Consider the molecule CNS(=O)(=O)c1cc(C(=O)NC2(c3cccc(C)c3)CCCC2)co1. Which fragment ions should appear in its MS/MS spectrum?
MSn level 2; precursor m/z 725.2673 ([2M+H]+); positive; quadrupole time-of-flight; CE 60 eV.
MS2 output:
| m/z | rel. int. | ion |
|---|---|---|
| 159.1172 | 999 | C12H15+ |
| 173.9868 | 223 | C5H4NO4S+ |
| 188.0026 | 192 | C6H6NO4S+ |
| 205.0290 | 83 |  |
| 111.0894 | 20 |  |
| 167.1431 | 20 |  |
| 190.0529 | 20 |  |
Ion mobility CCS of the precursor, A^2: 255.8
